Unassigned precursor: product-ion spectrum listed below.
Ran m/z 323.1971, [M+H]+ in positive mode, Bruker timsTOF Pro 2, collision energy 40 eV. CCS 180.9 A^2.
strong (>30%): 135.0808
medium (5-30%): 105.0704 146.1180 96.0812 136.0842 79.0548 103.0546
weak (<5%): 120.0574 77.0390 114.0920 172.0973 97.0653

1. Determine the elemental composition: C17H26N2O4
2. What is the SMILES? COc1ccc(C(C)NC(=O)N2CC(OC)CC2(C)CO)cc1
